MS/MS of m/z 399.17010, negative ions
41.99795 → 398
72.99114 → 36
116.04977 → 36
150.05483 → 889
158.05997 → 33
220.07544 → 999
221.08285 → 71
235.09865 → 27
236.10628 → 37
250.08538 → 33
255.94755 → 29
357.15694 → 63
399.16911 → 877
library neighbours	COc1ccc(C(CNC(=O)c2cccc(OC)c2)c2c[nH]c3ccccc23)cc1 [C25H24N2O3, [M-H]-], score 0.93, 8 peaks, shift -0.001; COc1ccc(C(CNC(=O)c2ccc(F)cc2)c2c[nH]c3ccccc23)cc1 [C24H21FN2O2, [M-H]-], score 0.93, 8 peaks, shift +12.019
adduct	[M-H]-
formula	C25H24N2O3
fragments	236.10628 C16H14NO-, 221.08285 C15H11NO-, 220.07544 C15H10NO-, 150.05483 C8H8NO2-, 41.99795 CNO-
diagnostic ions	41.99795 = cyanate
class	Alkaloids and derivatives / Amaryllidaceae alkaloids
groups	amide, methoxy, benzene ring, indole
smiles	COc1ccc(C(=O)NCC(c2ccc(OC)cc2)c2c[nH]c3ccccc23)cc1
name	N-[2-(1H-indol-3-yl)-2-(4-methoxyphenyl)ethyl]-4-methoxybenzamide
instrument	Orbitrap ID-X
collision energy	merged NCE 20/30/60
